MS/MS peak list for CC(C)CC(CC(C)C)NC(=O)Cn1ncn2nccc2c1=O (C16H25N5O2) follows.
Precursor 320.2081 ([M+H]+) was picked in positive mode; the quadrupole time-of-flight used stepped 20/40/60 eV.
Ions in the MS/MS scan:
95.025 = 418; 144.175 = 69; 149.047 = 999; 177.042 = 557; 194.068 = 74;
320.209 = 68
Ion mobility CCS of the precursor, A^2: 180.6
